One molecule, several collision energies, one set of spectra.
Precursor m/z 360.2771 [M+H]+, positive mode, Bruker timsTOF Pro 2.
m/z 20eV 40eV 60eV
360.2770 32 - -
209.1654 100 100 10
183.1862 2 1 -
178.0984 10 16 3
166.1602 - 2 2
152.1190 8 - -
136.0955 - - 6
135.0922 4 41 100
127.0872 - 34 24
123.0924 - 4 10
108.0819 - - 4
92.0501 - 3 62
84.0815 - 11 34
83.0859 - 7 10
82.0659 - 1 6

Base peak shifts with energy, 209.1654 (C12H21N2O+) first, then 135.0922 (C8H11N2+) at the top of the ramp.
Base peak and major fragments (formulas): 209.1654 C12H21N2O+, 178.0984 C9H12N3O+, 135.0922 C8H11N2+, 127.0872 C6H11N2O+, 92.0501 C6H6N+, 84.0815 C5H10N+
Anyone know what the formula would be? C20H33N5O
Library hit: 1-(1-cyclohexylpiperidin-4-yl)-3-{[2-(dimethylamino)pyridin-3-yl]methyl}urea
Elucidated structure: C1CCCCC1N1CCC(NC(=O)NCc2cccnc2N(C)C)CC1
